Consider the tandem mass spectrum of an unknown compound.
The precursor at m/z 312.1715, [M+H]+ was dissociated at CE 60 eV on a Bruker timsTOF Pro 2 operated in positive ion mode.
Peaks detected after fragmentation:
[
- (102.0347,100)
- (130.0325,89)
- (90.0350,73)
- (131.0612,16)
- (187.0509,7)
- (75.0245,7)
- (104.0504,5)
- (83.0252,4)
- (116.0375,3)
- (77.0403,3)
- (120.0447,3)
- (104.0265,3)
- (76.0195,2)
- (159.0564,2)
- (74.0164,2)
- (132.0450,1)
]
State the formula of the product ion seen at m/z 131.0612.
C8H7N2+
Neutral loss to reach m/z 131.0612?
C10H15NO2
What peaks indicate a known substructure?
77.0403 = phenyl
State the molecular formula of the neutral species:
C18H21N3O2
What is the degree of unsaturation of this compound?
10
Suggested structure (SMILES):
Cc1noc(-c2ccccc2C(=O)NC2CC23CCCCC3)n1
